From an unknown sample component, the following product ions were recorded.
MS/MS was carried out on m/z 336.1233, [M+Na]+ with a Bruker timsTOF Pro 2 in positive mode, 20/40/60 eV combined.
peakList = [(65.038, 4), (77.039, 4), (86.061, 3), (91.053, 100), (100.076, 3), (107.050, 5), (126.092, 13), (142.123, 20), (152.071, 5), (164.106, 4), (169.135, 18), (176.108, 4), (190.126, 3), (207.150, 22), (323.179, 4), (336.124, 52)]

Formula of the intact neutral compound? C15H23NO4S
Can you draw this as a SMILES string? COc1cccc(S(=O)(=O)CCN2CC(C)OCC2C)c1
